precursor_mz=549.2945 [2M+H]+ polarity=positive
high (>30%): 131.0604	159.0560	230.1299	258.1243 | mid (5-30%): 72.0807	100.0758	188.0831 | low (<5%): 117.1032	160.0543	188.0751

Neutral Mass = 274.1430
Formula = C14H18N4O2
Smiles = CC(C)(CNC(=O)Cc1c[nH]c2ncccc12)C(N)=O
Instrument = Bruker timsTOF Pro 2
Collision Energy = 60 eV
Ccs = 223.7
